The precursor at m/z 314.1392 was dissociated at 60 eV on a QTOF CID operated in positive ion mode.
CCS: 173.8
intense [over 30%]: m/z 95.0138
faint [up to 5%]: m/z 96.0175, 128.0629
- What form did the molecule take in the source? [M+H]+
- What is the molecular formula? C18H19NO4
- Fragmentation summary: 128.0629 C10H8+; 95.0138 C5H3O2+
- Output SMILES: COC(=O)C1(c2ccccc2)CCN(C(=O)c2ccoc2)CC1
- Compound: methyl 1-(furan-3-carbonyl)-4-phenylpiperidine-4-carboxylate
